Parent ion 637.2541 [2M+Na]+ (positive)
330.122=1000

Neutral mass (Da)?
307.1321
Formula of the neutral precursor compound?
C18H17N3O2
Identify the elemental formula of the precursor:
C36H34N6NaO4+
Which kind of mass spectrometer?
Bruker timsTOF Pro 2
Collision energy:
40 eV
Collision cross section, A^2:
249.1
